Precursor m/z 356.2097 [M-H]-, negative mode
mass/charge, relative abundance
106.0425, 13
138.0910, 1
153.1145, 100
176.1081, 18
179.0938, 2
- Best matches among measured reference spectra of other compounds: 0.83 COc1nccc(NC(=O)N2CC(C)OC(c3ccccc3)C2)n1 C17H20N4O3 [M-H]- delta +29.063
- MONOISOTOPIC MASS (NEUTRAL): 357.2165
- Anyone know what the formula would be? C19H27N5O2
- What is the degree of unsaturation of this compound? 9
- What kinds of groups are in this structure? urea; benzene ring
- Compound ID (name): N-[(5-tert-butyl-1H-1,2,4-triazol-3-yl)methyl]-2,2-dimethyl-2,3,4,5-tetrahydro-1,4-benzoxazepine-4-carboxamide
- Give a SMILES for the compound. CC1(C)CN(C(=O)NCc2n[nH]c(C(C)(C)C)n2)Cc2ccccc2O1
- Instrument: Bruker timsTOF Pro 2
- Collision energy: 40 eV
- Collision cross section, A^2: 194.0
